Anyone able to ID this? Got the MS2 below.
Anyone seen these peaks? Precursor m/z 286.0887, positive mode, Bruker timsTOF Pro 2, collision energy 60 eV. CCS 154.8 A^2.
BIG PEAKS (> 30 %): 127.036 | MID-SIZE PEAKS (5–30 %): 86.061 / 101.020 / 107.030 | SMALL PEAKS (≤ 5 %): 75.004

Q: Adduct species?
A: [M+H]+
Q: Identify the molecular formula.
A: C13H13F2NO4
Q: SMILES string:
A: O=C(O)C1CN(C(=O)Cc2c(F)cccc2F)CCO1
